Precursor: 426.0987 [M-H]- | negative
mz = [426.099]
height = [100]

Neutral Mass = 427.1058
Formula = C18H25N3O3S3
Instrument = Orbitrap ID-X
Collision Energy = 20% (normalized)
